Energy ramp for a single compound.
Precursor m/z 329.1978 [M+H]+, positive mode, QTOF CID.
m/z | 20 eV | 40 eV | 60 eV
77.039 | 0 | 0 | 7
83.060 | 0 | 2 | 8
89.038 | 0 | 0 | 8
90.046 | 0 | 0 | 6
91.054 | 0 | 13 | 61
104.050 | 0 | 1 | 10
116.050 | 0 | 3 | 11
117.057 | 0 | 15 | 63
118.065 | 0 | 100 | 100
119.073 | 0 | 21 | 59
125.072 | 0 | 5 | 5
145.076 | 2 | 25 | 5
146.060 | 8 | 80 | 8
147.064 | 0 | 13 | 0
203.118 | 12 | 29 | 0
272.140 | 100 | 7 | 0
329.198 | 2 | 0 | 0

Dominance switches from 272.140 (C15H18N3O2+) to 118.065 (C8H8N+) across the collision energy range.
Fragments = 272.140 C15H18N3O2+, 203.118 C12H15N2O+, 146.060 C9H8NO+, 145.076 C9H9N2+, 119.073 C8H9N+, 118.065 C8H8N+, 117.057 C8H7N+, 116.050 C8H6N+
Formula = C18H24N4O2
Smiles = CCCCc1noc(CNc2cc(C(=O)NC3CC3)ccc2C)n1
